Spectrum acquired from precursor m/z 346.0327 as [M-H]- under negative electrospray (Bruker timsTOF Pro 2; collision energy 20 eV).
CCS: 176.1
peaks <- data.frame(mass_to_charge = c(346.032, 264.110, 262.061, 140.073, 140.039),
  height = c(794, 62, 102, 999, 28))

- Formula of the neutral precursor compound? C14H15ClFNO4S
- Deduce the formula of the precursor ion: C14H14ClFNO4S-
- Proposed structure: O=C(O)C1CC2CCC1N2S(=O)(=O)Cc1c(F)cccc1Cl
